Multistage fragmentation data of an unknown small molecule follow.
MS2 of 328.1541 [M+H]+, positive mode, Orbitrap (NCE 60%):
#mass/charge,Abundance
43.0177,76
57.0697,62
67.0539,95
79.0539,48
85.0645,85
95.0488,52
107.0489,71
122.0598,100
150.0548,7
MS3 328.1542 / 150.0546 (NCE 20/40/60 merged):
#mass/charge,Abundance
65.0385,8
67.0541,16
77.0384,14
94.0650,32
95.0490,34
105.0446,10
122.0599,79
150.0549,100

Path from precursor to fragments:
C19H22NO4+, minus C11H14O2 gives C8H8NO2+
Formula	C19H21NO4
Smiles	C(Oc1ccccc1)C(=O)Nc1cccc(OCC2CCCO2)c1
